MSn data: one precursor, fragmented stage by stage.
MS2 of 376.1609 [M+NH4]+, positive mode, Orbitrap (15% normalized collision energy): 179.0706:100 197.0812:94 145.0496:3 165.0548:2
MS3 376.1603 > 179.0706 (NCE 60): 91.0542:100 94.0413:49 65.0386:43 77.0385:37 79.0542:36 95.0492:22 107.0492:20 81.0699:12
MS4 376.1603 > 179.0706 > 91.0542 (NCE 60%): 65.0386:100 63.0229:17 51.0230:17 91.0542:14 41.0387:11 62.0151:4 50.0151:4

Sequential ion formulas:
C16H26NO9+ -(C6H15NO6)-> C10H11O3+ -(C3H4O3)-> C7H7+
What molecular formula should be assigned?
C16H22O9
Write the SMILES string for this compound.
COc1c(CCC(=O)O)cccc1OC1OC(CO)C(O)C(O)C1O
